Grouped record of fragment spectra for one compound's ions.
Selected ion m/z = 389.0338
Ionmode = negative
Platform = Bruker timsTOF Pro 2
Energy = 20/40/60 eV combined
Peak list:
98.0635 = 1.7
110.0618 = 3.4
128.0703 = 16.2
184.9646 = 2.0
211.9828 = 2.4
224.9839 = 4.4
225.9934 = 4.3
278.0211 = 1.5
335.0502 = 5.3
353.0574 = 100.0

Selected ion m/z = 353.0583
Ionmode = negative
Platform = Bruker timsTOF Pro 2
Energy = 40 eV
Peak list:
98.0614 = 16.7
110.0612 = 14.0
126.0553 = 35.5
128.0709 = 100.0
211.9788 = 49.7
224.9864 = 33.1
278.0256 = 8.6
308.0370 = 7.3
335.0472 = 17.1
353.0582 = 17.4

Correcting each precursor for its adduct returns 354.0644 from 389.0338 as [M+Cl]-; 354.0656 from 353.0583 as [M-H]-.
Question: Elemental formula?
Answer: C15H16Cl2N4O2
Question: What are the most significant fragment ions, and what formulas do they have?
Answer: from the [M+Cl]- precursor, 353.0574 C15H15Cl2N4O2-, 335.0502 C15H13Cl2N4O-, 225.9934 C9H6Cl2N3-, 128.0703 C6H10NO2-, 110.0618 C6H8NO-
Question: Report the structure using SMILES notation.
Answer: NC(=O)C1(CNc2cnc3cc(Cl)c(Cl)cc3n2)CCOCC1
